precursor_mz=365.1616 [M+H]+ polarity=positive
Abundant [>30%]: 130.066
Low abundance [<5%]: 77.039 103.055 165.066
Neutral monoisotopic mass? 364.1535. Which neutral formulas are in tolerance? C20H20N4O3 (+2.2 ppm), C11H25N8O2PS (-4.3 ppm), C16H24F3N2O2P (+4.3 ppm), C10H26F2N6O2S2 (+4.5 ppm); 81 CHNOPSFCl formulas within 10 ppm. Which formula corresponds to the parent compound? C20H20N4O3. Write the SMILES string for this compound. CCN(Cc1ccc2[nH]ccc2c1)C(=O)Nc1ccc2c(c1)OCC(=O)N2. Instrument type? Bruker timsTOF Pro 2. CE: 40 eV. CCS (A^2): 190.4.
